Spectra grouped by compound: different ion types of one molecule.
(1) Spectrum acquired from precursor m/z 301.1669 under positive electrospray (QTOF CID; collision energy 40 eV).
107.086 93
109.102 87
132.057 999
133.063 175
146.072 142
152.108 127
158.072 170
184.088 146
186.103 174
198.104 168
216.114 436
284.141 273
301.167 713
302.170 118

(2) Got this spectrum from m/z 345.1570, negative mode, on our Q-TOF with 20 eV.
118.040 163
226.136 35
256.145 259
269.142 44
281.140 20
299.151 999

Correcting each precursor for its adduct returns 300.1596 from 301.1669 as [M+H]+; 300.1588 from 345.1570 as [M+HCOO]-.
Formula: C16H20N4O2
Fragments: from the [M+H]+ precursor, 284.141 C16H18N3O2+, 216.114 C12H14N3O+, 186.103 C11H12N3+, 158.072 C9H8N3+, 132.057 C7H6N3+
Smiles: N#Cc1cc(N2CCC(C3OCCC3C(N)=O)CC2)ccn1
Name: (2R,3S)-2-[1-(2-cyanopyridin-4-yl)piperidin-4-yl]oxolane-3-carboxamide
